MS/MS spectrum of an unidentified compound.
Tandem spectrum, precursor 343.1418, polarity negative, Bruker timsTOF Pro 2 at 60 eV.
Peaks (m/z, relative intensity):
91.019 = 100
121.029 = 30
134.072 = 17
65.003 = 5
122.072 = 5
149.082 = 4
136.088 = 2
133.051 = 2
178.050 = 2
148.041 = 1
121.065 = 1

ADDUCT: [M-H]-
FRAGMENTS: 134.072 C7H8N3-, 122.072 C6H8N3-, 121.029 C7H5O2-, 91.019 C6H3O-, 65.003 C4HO-
FORMULA: C17H20N4O4
RDBE: 10
GROUPS: amide; benzene ring
SMILES: Cc1n[nH]c(C2CCOC2CN(C)C(=O)c2ccc3c(c2)OCO3)n1
